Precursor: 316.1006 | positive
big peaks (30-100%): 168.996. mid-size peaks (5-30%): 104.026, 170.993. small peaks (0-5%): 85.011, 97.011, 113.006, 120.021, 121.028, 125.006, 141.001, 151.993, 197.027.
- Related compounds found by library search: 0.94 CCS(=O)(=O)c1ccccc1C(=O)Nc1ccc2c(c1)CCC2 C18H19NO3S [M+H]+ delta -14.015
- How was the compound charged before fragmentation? [M+H]+
- Enter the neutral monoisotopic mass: 315.0929
- What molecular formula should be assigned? C17H17NO3S
- Assign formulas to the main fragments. 197.027 C9H9O3S+; 168.996 C7H5O3S+; 104.026 C7H4O+
- Identify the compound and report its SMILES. CCS(=O)(=O)c1ccccc1C(=O)N1CCc2ccccc21
- Which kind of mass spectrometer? Bruker timsTOF Pro 2
- Collision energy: 40 eV
- CCS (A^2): 165.8
